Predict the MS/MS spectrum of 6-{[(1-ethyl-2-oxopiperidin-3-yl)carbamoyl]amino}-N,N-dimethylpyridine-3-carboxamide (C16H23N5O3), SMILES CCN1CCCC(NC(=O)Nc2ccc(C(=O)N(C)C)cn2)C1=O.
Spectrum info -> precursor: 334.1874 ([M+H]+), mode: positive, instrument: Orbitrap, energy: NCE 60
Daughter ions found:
strong (>30%): 70.0648 72.0441 98.0961 149.0343 192.0767
medium (5-30%): 78.0335 106.0285 125.1070 143.1177
weak (<5%): 44.0493 124.0391 149.0708 167.0816
